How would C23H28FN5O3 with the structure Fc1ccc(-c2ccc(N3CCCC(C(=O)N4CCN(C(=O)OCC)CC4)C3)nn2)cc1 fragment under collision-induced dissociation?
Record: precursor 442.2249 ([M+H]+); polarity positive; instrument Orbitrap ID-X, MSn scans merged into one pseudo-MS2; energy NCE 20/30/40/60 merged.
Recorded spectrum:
|Product m/z|int|assignment|
|:-:|:-:|:-:|
|42.0339|6|C2H4N+|
|53.0386|6|C4H5+|
|65.0385|2|C5H5+|
|67.0541|28|C5H7+|
|94.0651|18|C6H8N+|
|123.0351|3||
|173.0509|2|C10H6FN2+|
|191.0614|24||
|214.0776|3|C12H9FN3+|
|228.0933|3|C13H11FN3+|
|256.1244|7|C15H15FN3+|
|266.1089|3|C16H13FN3+|
|284.1193|100|C16H15FN3O+|
|442.2245|27|C23H29FN5O3+|
